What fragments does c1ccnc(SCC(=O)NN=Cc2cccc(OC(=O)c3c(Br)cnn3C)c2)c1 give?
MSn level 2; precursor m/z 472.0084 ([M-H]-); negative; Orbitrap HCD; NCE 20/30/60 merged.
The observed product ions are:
78.9181, 100
110.0061, 64
398.0237, 42
93.0449, 24
167.0270, 19
89.0236, 14
118.0288, 10
72.9746, 6
150.0007, 6
472.0061, 4
